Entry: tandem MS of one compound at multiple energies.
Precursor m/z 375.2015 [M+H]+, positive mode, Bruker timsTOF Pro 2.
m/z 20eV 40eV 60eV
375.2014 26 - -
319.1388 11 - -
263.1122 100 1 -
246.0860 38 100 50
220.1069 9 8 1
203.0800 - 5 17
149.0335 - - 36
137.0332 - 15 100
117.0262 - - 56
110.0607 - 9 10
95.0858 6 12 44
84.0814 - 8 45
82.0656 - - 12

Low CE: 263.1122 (C10H14F3N4O+) most intense. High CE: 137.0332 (C4H4F3N2+) most intense.
Fragments	319.1388 C13H18F3N4O2+, 263.1122 C10H14F3N4O+, 246.0860 C10H11F3N3O+, 203.0800 C9H10F3N2+, 137.0332 C4H4F3N2+, 117.0262 C4H3F2N2+, 95.0858 C7H11+, 84.0814 C5H10N+
Formula	C17H25F3N4O2
Smiles	CC1(C)CC(NC(=O)N2CCC(n3ccc(C(F)(F)F)n3)CC2)CCO1
